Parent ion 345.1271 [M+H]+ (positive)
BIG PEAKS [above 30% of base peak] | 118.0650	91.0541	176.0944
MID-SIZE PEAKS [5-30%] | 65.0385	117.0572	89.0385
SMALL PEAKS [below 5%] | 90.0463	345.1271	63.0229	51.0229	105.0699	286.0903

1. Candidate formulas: C18H20N2O3S (+1.0 ppm), C10H24N4O5S2 (+2.9 ppm), C23H17FO2 (-4.2 ppm); 41 CHNOPSFCl formulas within 5 ppm
2. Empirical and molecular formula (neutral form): C18H20N2O3S
3. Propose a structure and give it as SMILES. CNC(=O)C1Cc2ccccc2N1S(=O)(=O)c1ccc(C)cc1C
4. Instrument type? Orbitrap ID-X, MSn scans merged into one pseudo-MS2
5. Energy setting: NCE 15/20/40/60 merged
